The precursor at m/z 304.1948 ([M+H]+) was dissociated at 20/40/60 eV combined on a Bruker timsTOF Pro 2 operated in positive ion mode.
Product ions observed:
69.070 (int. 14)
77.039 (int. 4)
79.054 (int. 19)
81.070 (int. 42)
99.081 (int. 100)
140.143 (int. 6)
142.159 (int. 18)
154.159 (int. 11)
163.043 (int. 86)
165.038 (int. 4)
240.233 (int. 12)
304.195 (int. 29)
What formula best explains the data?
C15H29NO3S
Enter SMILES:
C1CC(CS(=O)(=O)N2CCC(C(CC)CC)C2)CCO1
